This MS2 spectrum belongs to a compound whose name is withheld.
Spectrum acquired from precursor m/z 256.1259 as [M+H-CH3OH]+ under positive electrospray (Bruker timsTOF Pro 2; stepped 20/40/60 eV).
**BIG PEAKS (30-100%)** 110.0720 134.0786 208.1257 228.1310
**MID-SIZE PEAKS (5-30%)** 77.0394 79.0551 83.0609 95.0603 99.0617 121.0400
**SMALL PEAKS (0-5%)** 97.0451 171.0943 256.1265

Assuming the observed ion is [M+H-CH3OH]+, M is 256.1259 + 31.0189 = 287.1448 Da.
Mass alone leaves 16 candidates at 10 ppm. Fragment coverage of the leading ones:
C14H23FNO2P -0.7 ppm, 73%
C13H19F2N3O2 +1.1 ppm, 100%
C10H20F3N3O3 -2.9 ppm, 76%
C11H24F2NO3P -4.7 ppm, 83%
C13H22FN3OS -6.7 ppm, 50%
Alternative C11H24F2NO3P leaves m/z 83.0609 unexplained; C13H19F2N3O2 annotates it as C4H7N2+.
Scoring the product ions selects C13H19F2N3O2 (mass error +1.1 ppm, RDBE 5).
Proposed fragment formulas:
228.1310 C11H16F2N3+, loss of carbon monoxide (CO)
134.0786 C6H10F2N+, loss of C6H6N2O
121.0400 C6H5N2O+, loss of C6H11F2N
99.0617 C6H8F+, loss of C6H8FN3O
95.0603 C5H7N2+, loss of C7H9F2NO
83.0609 C4H7N2+, loss of C8H9F2NO
This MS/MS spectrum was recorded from C(OC)(C(=O)NC1CCC(F)(F)CC1)c1cnn(C)c1, which has the formula C13H19F2N3O2.
